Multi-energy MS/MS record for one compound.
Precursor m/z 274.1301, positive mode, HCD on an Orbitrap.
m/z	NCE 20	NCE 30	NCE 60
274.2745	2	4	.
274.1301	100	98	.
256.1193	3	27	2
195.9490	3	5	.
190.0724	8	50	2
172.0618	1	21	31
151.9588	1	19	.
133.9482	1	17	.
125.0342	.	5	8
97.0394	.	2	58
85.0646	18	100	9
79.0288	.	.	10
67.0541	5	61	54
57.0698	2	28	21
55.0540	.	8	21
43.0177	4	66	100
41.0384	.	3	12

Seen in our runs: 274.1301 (C13H16N5O2+) tops the low-energy scan, 43.0177 (C2H3O+) tops the high-energy scan.
{"adduct": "[M+H]+", "fragments": "256.1193 C13H14N5O+; 190.0724 C8H8N5O+; 172.0618 C8H6N5+; 85.0646 C5H9O+; 79.0288 C4H3N2+; 67.0541 C5H7+; 57.0698 C4H9+; 55.0540 C4H7+", "formula": "C13H15N5O2", "smiles": "N(C(=O)c1cnccn1)c1cnn(CC2CCCO2)c1"}
